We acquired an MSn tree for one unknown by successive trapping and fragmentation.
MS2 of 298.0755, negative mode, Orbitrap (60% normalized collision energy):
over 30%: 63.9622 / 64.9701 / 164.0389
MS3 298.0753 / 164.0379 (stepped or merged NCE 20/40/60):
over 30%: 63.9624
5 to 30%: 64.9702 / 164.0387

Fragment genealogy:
C13H16NO5S-, minus C8H6O2 gives C5H10NO3S-
ADDUCT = [M-H]-
FORMULA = C13H17NO5S
SMILES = c1ccc(C(=O)O)c(C)c1S(=O)(=O)N1CCOC(C)C1
